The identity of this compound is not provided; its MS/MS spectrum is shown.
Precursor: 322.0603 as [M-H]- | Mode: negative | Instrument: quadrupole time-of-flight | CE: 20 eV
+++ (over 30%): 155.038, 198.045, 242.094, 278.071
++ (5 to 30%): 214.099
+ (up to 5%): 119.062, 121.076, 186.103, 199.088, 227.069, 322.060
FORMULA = C14H14ClN3O4
SMILES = CC(C)c1ncc(Cl)c(C(=O)NCc2ccc(C(=O)O)o2)n1
